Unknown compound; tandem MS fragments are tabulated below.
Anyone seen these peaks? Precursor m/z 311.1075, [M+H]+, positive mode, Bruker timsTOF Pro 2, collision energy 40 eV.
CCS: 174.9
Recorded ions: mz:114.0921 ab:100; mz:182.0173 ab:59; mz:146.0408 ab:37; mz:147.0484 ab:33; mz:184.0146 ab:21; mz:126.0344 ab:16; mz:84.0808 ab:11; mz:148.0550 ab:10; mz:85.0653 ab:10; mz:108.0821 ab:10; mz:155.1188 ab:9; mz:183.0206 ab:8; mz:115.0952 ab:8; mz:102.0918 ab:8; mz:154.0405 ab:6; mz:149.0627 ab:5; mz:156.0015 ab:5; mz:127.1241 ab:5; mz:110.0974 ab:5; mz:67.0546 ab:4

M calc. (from [M+H]+): 311.1075 - 1.0073 = 310.1002 Da
The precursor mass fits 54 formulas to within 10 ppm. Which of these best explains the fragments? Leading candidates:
C14H16ClFN4O +1.8 ppm, 96%
C13H16FN4O2P +2.4 ppm, 88%
C12H12F2N6O2 +4.0 ppm, 89%
C14H18N2O4S +4.8 ppm, 89%
With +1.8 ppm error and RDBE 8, C14H16ClFN4O fits the fragments better than the alternatives.
Fragment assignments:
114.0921 C6H12NO+, loss of C8H5ClFN3
102.0918 C5H12NO+, loss of C9H5ClFN3
85.0653 C5H9O+, loss of C9H8ClFN4
84.0808 C5H10N+, loss of C9H7ClFN3O
67.0546 C5H7+, loss of C9H10ClFN4O
Candidate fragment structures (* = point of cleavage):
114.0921 *CN1CCCC1CO
102.0918 *N1CCCC1CO
85.0653 *CCCC(*)CO
The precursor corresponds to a C14H16ClFN4O species with structure OCC1CCCN1Cc1cn(-c2ccc(F)c(Cl)c2)nn1.
